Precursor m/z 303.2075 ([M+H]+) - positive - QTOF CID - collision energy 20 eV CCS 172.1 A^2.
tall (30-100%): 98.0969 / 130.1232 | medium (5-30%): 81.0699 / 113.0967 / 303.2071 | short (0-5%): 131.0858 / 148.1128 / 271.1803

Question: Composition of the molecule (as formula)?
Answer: C18H26N2O2
Question: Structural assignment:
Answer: COC1CCCCC1NC(=O)NC1Cc2ccccc2C1C
